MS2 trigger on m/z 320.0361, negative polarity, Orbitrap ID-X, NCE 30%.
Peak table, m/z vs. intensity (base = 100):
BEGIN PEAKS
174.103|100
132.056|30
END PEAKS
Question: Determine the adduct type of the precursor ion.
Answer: [M+Cl]-
Question: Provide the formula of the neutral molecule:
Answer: C12H15NO5S
Question: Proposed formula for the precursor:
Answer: C12H15ClNO5S-
